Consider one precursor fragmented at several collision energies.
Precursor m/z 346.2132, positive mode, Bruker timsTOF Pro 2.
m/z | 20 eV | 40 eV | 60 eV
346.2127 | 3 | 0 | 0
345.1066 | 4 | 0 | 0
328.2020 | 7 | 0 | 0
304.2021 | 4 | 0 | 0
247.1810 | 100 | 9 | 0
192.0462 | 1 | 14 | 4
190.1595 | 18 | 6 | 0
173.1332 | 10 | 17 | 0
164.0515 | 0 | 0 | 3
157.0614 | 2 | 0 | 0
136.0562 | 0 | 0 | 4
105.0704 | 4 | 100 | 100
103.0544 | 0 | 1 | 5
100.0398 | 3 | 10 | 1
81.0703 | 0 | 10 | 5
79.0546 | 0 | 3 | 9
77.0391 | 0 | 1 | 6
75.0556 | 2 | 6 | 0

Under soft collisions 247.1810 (C15H23N2O+) leads; under hard collisions 105.0704 (C8H9+) leads.
1. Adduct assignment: [M+H]+
2. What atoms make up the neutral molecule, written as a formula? C19H27N3O3
3. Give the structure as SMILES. CC(=O)NCC(=O)NCC(=O)NCC1(c2cccc(C)c2)CCCC1
